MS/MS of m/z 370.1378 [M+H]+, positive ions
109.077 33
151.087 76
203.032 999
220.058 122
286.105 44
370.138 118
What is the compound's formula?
C17H18F3N3O3
Molecular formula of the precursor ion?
C17H19F3N3O3+
Assign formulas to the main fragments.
286.105 C14H15F3NO2+, 220.058 C9H9F3NO2+, 203.032 C9H6F3O2+, 151.087 C8H11N2O+, 109.077 C6H9N2+
Can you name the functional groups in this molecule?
amide, benzene ring, trifluoromethyl
Structure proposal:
Cc1nc(C2(NC(=O)c3ccc(OCC(F)(F)F)cc3)CCCC2)no1
Name:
N-[1-(5-methyl-1,2,4-oxadiazol-3-yl)cyclopentyl]-4-(2,2,2-trifluoroethoxy)benzamide
Instrument:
Bruker timsTOF Pro 2
Collision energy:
20 eV
CCS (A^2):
187.1
